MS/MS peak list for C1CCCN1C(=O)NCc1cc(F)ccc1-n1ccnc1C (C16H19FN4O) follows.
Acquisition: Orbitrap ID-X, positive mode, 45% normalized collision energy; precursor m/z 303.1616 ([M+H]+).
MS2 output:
232.088[1000]
98.060[196]
148.055[188]
55.054[106]
72.080[48]
